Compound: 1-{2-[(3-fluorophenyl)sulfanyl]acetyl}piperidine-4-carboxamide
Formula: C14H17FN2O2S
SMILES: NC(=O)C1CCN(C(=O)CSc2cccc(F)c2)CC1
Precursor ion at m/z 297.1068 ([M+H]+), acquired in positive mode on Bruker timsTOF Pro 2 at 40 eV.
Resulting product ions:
(77.038,16.1) [C6H5+]|(79.054,21.3) [C6H7+]|(84.081,57.5) [C5H10N+]|(106.065,19.4) [C7H8N+]|(107.050,14.0) [C7H7O+]|(112.076,100.0) [C6H10NO+]|(141.017,44.4) [C7H6FS+]|(148.076,34.2)
